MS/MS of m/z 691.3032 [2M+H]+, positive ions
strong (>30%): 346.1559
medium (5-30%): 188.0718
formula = C21H19N3O2
precursor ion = C42H39N6O4+
fragments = 346.1559 C21H20N3O2+, 188.0718 C11H10NO2+
smiles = CC1(C)C(=O)Nc2cc(C(=O)NC3(c4cccc(C#N)c4)CC3)ccc21
instrument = Bruker timsTOF Pro 2
collision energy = 20 eV
ccs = 258.5
